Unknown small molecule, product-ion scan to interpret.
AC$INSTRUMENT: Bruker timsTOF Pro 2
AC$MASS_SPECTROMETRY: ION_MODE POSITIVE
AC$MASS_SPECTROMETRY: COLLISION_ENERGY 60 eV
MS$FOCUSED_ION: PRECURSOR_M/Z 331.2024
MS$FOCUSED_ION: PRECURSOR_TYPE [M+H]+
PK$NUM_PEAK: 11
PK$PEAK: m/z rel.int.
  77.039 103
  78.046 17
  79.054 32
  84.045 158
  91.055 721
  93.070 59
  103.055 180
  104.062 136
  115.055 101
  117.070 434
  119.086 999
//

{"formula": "C19H26N2O3", "name": "N-[2-(4-methylphenyl)ethyl]-5-oxo-N-[(oxolan-2-yl)methyl]pyrrolidine-2-carboxamide", "smiles": "Cc1ccc(CCN(CC2CCCO2)C(=O)C2CCC(=O)N2)cc1"}
